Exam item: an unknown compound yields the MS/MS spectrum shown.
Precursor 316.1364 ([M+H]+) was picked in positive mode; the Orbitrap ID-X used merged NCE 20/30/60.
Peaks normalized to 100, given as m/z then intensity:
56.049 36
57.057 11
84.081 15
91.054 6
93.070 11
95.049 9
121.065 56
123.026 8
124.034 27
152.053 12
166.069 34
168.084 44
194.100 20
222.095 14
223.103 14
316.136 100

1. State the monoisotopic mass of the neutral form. 315.1293
2. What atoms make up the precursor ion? C18H22NO2S+
3. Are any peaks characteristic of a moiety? 84.081 = tetrahydropyridinium (piperidine type)
4. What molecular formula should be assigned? C18H21NO2S
5. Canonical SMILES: O(c1ccccc1)C(C)C(=O)N1CCC(c2ccsc2)CC1
